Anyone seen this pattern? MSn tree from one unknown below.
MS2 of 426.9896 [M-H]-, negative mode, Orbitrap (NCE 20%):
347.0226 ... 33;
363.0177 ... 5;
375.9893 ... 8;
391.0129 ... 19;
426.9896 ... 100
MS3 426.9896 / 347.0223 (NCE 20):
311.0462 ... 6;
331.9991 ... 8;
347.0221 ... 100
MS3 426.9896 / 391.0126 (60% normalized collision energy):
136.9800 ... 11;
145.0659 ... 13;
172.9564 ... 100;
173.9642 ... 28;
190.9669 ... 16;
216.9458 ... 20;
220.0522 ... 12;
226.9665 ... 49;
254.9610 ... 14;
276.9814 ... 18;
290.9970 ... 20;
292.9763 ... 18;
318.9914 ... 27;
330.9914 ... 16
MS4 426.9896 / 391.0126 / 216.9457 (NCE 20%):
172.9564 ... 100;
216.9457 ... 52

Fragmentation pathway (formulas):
C19H14Cl3O5-, minus CHClO2 gives C18H13Cl2O3-
C19H14Cl3O5-, minus ClH gives C19H13Cl2O5-, minus C11H10O2 gives C8H3Cl2O3-
Formula	C19H15Cl3O5
Class	Phenylpropanoids and polyketides > Depsides and depsidones
Np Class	Polyketides > Aromatic polyketides
Smiles	CC=C(C)c1c(Cl)c(O)c(C)c2c1Oc1c(Cl)c(O)c(Cl)c(C)c1C(=O)O2
Name	Ustin
Reported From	Aspergillus nidulans, Aspergillus unguis
